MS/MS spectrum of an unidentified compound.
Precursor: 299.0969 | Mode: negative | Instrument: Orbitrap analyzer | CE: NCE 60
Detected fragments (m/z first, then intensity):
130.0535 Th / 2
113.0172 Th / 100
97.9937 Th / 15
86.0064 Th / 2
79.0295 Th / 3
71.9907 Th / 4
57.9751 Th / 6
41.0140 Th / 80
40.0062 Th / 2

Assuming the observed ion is [M-H]-, M is 299.0969 + 1.0073 = 300.1042 Da.
Elemental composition C15H16N4OS (-1.0 ppm, RDBE 10), picked from 20 formulas within 5 ppm.
Going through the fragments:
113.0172 C4H5N2S-, loss of C11H10N2O
97.9937 C3H2N2S-, loss of C12H13N2O
41.0140 CHN2-, loss of C14H14N2OS
Each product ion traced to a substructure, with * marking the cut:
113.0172 *Nc1nc(C)cs1
97.9937 *Nc1nc(*)cs1
Candidate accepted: CCn1cc(NC(=O)Nc2nc(C)cs2)c2ccccc21, C15H16N4OS.
